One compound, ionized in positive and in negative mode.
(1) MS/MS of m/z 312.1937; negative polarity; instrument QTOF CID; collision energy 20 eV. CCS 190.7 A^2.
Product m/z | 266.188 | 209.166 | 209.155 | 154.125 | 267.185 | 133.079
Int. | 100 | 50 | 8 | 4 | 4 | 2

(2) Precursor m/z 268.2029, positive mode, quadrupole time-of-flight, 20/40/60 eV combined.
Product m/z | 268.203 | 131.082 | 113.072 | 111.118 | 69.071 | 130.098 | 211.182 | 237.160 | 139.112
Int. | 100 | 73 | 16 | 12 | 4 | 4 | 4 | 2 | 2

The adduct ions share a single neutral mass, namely 267.1955 from 312.1937 as [M+HCOO]-, 267.1956 from 268.2029 as [M+H]+.
- Anyone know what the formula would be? C14H25N3O2
- List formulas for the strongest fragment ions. from the [M+HCOO]- precursor, 266.188 C14H24N3O2-, 209.166 C12H21N2O-, 154.125 C9H16NO-
- Write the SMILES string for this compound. CNC(=O)NC1CN(C(=O)C2(CC(C)C)CCC2)C1
- Identified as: 3-methyl-1-{1-[1-(2-methylpropyl)cyclobutanecarbonyl]azetidin-3-yl}urea
